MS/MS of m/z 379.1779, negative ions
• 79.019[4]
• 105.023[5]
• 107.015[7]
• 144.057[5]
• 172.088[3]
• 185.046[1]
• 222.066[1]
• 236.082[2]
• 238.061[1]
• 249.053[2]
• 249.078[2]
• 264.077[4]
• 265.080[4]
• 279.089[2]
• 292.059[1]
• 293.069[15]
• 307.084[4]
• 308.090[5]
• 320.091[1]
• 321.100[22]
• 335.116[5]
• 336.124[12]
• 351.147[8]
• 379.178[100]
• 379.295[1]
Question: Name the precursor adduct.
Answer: [M-H]-
Question: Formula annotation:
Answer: C21H24N4O3
Question: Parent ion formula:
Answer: C21H23N4O3-
Question: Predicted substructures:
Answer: amide, methoxy, benzene ring, pyridine
Question: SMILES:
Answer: COc1cc(C(=O)Nc2ccc3nnc(C4CCC4)n3c2)ccc1OC(C)C
Question: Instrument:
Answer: Bruker timsTOF Pro 2
Question: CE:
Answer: 20/40/60 eV combined
Question: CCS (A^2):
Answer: 206.7
